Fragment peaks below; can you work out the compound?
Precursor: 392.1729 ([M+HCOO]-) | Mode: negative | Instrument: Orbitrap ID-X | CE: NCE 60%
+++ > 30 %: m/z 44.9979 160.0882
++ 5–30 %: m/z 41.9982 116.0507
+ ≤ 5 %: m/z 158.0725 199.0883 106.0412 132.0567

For [M+HCOO]- the neutral molecule weighs 392.1729 - 44.9982 = 347.1747.
Neutral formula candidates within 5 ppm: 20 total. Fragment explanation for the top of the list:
C20H21N5O +0.3 ppm, 100%
C17H22FN5O2 -3.0 ppm, 100%
C18H26N3O2P -4.5 ppm, 100%
Fragment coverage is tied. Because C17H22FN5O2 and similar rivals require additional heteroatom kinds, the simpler C20H21N5O is chosen (+0.3 ppm; RDBE 13).
The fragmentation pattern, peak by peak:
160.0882 C9H10N3-, loss of C12H12N2O3
158.0725 C9H8N3-, loss of C12H14N2O3
116.0507 C8H6N-, loss of C13H16N4O3
41.9982 CNO-, loss of C20H22N4O2; cyanate
Structural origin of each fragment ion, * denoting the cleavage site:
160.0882 *CCc1cnc2cc(C)nn2c1
158.0725 *CCc1cnc2cc(C)nn2c1
116.0507 *n1ccc2ccccc21
In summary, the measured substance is c12ccccc1n(CC(=O)NCCCc1cnc3cc(C)nn3c1)cc2, of composition C20H21N5O.
Closely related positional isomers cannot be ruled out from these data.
